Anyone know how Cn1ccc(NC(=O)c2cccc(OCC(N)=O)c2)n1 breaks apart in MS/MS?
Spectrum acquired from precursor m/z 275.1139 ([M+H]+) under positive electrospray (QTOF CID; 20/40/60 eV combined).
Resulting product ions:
m/z        intensité  attribution
================================
275.115    42         C13H15N4O3+
257.104    100        C13H13N4O2+
230.093    6          C12H12N3O2+
218.093    9          C11H12N3O2+
200.083    24         C11H10N3O+
199.075    10
178.051    33         C9H8NO3+
171.080    22
133.029    6          C8H5O2+
121.029    13         C7H5O2+
105.035    7          C7H5O+
93.034     6          C6H5O+
